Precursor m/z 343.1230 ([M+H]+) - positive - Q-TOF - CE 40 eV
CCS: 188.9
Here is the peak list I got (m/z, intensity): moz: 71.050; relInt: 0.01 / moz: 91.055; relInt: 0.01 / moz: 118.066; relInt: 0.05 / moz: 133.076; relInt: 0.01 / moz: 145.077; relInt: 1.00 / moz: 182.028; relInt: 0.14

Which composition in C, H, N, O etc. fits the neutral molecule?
C17H18N4O2S
Key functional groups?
amide; benzene ring; imidazole; thiazole
Exam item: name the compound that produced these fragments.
N-[(5-methyl-1H-1,3-benzodiazol-2-yl)methyl]-2-(oxolan-2-yl)-1,3-thiazole-4-carboxamide
Report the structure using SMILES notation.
Cc1ccc2[nH]c(CNC(=O)c3csc(C4CCCO4)n3)nc2c1
